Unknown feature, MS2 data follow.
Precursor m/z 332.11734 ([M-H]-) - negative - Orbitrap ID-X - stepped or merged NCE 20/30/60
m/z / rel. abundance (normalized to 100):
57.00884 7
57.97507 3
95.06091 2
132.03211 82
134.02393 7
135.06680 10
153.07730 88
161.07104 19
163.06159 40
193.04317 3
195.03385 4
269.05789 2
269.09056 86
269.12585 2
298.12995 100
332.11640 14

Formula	C15H19N5O2S
Smiles	CCOc1ccc(NC(=S)NNC(=O)c2cc(C)n(C)n2)cc1
